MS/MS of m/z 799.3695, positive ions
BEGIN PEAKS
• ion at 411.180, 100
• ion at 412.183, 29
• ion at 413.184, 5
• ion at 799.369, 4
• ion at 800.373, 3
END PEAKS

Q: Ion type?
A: [2M+Na]+
Q: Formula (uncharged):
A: C23H24N4O2
Q: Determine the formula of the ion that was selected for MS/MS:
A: C46H48N8NaO4+
Q: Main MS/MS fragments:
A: 411.180 C23H24N4NaO2+
Q: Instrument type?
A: Bruker timsTOF Pro 2
Q: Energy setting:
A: 20 eV
Q: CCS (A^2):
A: 273.6
